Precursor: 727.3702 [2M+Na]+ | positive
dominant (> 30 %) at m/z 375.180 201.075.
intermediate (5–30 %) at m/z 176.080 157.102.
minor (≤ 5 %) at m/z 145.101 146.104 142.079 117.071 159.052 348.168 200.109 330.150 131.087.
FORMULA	C20H24N4O2
PRECURSOR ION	C40H48N8NaO4+
SMILES	Cc1ccc(C2(c3noc(-c4cc(C(C)C)[nH]n4)n3)CCOCC2)cc1
INSTRUMENT	Bruker timsTOF Pro 2
COLLISION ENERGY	60 eV
CCS	288.9
